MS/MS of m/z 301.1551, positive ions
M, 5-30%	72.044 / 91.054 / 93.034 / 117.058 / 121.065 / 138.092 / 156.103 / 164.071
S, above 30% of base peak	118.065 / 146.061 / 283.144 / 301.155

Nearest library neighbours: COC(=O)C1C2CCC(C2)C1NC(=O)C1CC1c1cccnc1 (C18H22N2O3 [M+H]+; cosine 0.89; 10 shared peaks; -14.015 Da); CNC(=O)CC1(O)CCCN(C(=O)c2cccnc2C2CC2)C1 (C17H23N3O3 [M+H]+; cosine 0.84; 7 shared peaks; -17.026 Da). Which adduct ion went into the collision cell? [M+H]+. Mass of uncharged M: 300.1474. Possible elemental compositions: C17H20N2O3 (+1.4 ppm), C14H21FN2O4 (-2.4 ppm), C14H24ClF3O (+3.5 ppm), C12H21ClN6O (+4.3 ppm); 33 CHNOPSFCl formulas within 10 ppm. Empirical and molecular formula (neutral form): C17H20N2O3. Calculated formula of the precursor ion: C17H21N2O3+. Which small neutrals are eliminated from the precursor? H2O (water) to 283.144. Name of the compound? (1RS,2SR,3RS,4SR)-3-[(1RS&,2RS&)-2-(pyridin-3-yl)cyclopropaneamido]bicyclo[2.2.1]heptane-2-carboxylic acid. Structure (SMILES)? C1(NC(=O)C2CC2c2cccnc2)C2CCC(C2)C1C(=O)O. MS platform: Bruker timsTOF Pro 2. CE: 20/40/60 eV combined. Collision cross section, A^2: 175.0.
